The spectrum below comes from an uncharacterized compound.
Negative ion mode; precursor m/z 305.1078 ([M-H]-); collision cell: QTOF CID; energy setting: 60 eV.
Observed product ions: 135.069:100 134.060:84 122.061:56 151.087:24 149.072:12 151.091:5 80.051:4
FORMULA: C14H18N4O2S
SMILES: Cc1cc(C)c(CNC(=O)NCc2cnc(C)s2)c(=O)[nH]1
NAME: 1-[(4,6-dimethyl-2-oxo-1,2-dihydropyridin-3-yl)methyl]-3-[(2-methyl-1,3-thiazol-5-yl)methyl]urea
